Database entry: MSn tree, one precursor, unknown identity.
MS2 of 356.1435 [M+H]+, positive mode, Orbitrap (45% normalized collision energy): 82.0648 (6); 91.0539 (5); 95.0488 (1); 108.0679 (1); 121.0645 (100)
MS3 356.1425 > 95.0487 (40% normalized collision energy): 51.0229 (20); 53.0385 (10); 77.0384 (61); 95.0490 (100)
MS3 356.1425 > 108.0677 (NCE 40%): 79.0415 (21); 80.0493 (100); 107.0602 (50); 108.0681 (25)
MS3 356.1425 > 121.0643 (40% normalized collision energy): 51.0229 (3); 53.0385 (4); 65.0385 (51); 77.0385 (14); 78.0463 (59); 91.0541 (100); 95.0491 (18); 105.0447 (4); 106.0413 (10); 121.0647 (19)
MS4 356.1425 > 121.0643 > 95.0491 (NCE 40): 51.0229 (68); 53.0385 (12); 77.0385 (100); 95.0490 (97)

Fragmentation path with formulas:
C19H22N3O2S+ -(C13H15N3OS)-> C6H7O+
C19H22N3O2S+ -(C13H14NO2S)-> C6H8N2+
C19H22N3O2S+ -(C11H13N3OS)-> C8H9O+ -(C2H2)-> C6H7O+
Q: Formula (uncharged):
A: C19H21N3O2S
Q: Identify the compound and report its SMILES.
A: COc1cccc(CN2CCC(c3nnc(-c4ccsc4)o3)CC2)c1
